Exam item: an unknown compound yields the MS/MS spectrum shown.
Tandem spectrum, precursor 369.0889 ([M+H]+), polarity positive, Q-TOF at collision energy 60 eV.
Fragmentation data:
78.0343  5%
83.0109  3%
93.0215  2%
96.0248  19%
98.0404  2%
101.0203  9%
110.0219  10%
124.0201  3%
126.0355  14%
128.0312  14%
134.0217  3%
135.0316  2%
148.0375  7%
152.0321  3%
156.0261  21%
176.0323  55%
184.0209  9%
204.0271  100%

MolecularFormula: C17H15F3N2O2S. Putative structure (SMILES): CC1CN(C(=O)c2cccn(CC(F)(F)F)c2=O)c2ccccc2S1. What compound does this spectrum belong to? 3-(2-methyl-3,4-dihydro-2H-1,4-benzothiazine-4-carbonyl)-1-(2,2,2-trifluoroethyl)-1,2-dihydropyridin-2-one.
